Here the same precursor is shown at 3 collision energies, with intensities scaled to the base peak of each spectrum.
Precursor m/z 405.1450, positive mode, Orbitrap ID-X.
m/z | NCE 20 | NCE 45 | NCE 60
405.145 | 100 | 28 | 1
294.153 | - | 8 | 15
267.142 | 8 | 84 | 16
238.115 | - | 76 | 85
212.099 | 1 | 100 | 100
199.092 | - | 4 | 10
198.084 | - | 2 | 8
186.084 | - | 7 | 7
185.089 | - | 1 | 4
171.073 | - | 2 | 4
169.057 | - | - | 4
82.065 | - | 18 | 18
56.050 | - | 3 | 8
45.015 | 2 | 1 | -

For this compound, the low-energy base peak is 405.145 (C16H18F5N6O+) and the high-energy base peak is 212.099 (C10H12F2N3+).
ADDUCT	[M+H]+
FRAGMENTS	267.142 C13H17F2N4+, 238.115 C12H14F2N3+, 212.099 C10H12F2N3+, 82.065 C5H8N+
FORMULA	C16H17F5N6O
SMILES	FC(F)c1cc(N2CCN(Cc3nnc(C(F)(F)F)o3)CC2)nc(C2CC2)n1
